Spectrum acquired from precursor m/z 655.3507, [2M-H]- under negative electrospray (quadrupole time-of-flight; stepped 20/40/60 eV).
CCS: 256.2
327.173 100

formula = C19H24N2O3
fragments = 327.173 C19H23N2O3-
